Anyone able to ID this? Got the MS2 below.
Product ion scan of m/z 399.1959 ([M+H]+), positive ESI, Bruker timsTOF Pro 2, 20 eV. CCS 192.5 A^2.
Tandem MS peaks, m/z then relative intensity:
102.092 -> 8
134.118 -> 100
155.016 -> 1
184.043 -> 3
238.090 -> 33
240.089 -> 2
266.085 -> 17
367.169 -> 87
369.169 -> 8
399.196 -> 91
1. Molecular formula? C19H30N2O5S
2. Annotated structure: C1(C(=O)N(CCOC)CCOC)CCCN(S(=O)(=O)c2ccc(C)cc2)C1
